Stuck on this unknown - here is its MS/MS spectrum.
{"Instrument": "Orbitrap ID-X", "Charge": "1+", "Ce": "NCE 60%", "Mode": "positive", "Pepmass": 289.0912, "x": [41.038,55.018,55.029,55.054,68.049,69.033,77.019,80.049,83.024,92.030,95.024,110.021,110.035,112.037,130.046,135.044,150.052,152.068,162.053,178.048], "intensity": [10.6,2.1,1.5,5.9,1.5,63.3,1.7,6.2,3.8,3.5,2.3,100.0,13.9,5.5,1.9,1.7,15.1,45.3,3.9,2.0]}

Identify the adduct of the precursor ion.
[M+H]+
Neutral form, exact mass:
288.0834
Give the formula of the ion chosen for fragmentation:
C11H12F3N4O2+
Exercise: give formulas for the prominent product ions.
152.068 C6H9F3N+; 150.052 C6H7F3N+; 110.021 C3H3F3N+
Suggest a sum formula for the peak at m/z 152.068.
C6H9F3N+
Precursor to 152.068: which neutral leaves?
C5H3N3O2
Determine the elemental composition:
C11H11F3N4O2
What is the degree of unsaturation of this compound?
7
Q: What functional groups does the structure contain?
tertiary amine, pyrrolidine, trifluoromethyl
Structure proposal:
FC(F)(F)CN1CCC(c2nc(-c3cocn3)no2)C1
Assigned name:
3-(1,3-oxazol-4-yl)-5-[1-(2,2,2-trifluoroethyl)pyrrolidin-3-yl]-1,2,4-oxadiazole
